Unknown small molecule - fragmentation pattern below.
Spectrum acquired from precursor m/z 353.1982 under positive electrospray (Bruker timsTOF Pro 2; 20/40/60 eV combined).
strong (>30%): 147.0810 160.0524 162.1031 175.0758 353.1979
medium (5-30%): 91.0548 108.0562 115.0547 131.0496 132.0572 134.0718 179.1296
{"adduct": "[M+H]+", "formula": "C20H24N4O2", "smiles": "COc1ccccc1C1CC1C(=O)NC1CCN(c2ncccn2)CC1"}
